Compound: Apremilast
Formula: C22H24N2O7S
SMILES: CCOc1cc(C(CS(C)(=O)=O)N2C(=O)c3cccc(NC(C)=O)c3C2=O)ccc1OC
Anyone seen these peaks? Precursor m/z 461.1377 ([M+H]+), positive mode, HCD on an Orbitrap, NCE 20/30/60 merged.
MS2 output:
strong (above 30% of base peak): 150.068 [C9H10O2+] 178.099 [C11H14O2+]
medium (5-30%): 135.044 [C8H7O2+] 257.085 [C12H17O4S+]
weak (below 5%): 167.086
